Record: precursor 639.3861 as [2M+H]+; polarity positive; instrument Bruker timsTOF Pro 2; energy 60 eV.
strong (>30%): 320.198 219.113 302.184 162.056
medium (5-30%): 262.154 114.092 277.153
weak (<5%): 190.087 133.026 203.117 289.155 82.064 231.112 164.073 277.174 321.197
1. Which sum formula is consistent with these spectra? C17H25N3O3
2. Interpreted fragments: 320.198 C17H26N3O3+, 302.184 C17H24N3O2+, 277.153 C15H21N2O3+, 262.154 C14H20N3O2+, 219.113 C12H15N2O2+, 190.087 C11H12NO2+, 162.056 C9H8NO2+, 114.092 C6H12NO+
3. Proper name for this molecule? 3-[4-(1-hydroxypropan-2-yl)-1,4-diazepane-1-carbonyl]-N-methylbenzamide
4. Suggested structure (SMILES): CNC(=O)c1cccc(C(=O)N2CCCN(C(C)CO)CC2)c1
